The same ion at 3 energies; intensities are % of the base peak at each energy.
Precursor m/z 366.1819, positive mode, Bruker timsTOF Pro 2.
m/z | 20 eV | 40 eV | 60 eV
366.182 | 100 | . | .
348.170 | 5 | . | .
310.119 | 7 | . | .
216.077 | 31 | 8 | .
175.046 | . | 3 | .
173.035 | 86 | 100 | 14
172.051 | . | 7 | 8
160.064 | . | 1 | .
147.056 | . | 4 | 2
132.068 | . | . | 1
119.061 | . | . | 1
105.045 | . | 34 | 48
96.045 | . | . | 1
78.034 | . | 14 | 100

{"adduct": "[M+H]+", "fragments": "216.077 C11H10N3O2+, 173.035 C9H5N2O2+", "formula": "C21H23N3O3", "smiles": "CC(C)(C)c1ccc(OCCNC(=O)c2cnc3ccccn3c2=O)cc1", "name": "N-[2-(4-tert-butylphenoxy)ethyl]-4-oxo-4H-pyrido[1,2-a]pyrimidine-3-carboxamide"}
